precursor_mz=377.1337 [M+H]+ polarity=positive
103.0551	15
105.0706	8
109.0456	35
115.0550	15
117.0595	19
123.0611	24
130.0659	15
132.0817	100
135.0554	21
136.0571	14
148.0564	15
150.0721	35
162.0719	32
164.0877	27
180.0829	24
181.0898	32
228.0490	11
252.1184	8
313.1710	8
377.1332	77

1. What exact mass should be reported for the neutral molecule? 376.1257
2. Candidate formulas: C19H21FN2O3S (+1.9 ppm), C11H17FN8O6 (+2.4 ppm), C18H23ClF2O4 (+3.0 ppm); 129 CHNOPSFCl formulas within 10 ppm
3. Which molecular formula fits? C19H21FN2O3S
4. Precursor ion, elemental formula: C19H22FN2O3S+
5. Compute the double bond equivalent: 10
6. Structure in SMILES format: O=S(=O)(N1CCc2ccccc2C1)N1CCOC(c2ccc(F)cc2)C1
7. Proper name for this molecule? 2-{[2-(4-fluorophenyl)morpholin-4-yl]sulfonyl}-1,2,3,4-tetrahydroisoquinoline
8. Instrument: Bruker timsTOF Pro 2
9. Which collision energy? stepped 20/40/60 eV
10. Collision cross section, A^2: 172.7
